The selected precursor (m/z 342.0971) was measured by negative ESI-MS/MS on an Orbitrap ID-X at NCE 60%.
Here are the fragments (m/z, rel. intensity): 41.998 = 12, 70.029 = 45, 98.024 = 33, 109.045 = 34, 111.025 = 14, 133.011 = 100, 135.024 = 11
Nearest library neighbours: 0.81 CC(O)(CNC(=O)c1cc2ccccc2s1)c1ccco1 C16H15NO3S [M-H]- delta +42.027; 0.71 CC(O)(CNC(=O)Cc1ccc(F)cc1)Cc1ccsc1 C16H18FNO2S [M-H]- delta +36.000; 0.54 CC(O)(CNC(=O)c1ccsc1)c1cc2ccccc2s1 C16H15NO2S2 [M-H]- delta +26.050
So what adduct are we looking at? [M-H]-
If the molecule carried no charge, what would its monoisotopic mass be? 343.1042
Which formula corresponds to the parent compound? C19H18FNO2S
Formula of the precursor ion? C19H17FNO2S-
Main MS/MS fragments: 98.024 C4H4NO2-; 70.029 C3H4NO-; 41.998 CNO-
Single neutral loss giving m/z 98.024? C15H13FS
What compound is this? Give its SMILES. CC(O)(CNC(=O)Cc1ccc(F)cc1)c1cc2ccccc2s1
